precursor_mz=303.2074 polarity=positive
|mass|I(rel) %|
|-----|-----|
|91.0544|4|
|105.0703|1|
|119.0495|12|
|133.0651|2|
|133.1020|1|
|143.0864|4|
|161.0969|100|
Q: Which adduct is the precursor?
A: [M+H]+
Q: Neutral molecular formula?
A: C18H26N2O2
Q: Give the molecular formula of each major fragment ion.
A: 161.0969 C11H13O+, 119.0495 C8H7O+, 91.0544 C7H7+
Q: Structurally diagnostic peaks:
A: 91.0544 = benzyl/tropylium
Q: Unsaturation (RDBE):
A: 7
Q: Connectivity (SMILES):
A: CNC(=O)C1CCN(Cc2ccc3c(c2)CC(C)(C)O3)CC1
Q: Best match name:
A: 1-[(2,2-dimethyl-2,3-dihydro-1-benzofuran-5-yl)methyl]-N-methylpiperidine-4-carboxamide
Q: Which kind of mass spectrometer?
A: Bruker timsTOF Pro 2
Q: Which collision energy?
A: 40 eV
Q: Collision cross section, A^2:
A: 179.1
